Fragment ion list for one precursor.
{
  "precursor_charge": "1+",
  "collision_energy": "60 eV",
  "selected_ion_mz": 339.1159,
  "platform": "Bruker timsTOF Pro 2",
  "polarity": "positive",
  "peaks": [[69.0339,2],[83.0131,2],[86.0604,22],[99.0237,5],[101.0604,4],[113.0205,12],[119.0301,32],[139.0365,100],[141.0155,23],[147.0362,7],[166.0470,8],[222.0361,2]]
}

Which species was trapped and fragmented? [M+H]+. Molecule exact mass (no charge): 338.1078. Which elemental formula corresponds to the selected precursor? C16H17F2N2O4+. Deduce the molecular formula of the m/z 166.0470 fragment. C9H6F2N+. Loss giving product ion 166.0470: C7H11NO4. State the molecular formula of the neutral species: C16H16F2N2O4. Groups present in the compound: ester, amide, methoxy, benzene ring, aryl fluoride. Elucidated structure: COC(=O)CCCNC(=O)Cc1coc(-c2ccc(F)c(F)c2)n1.
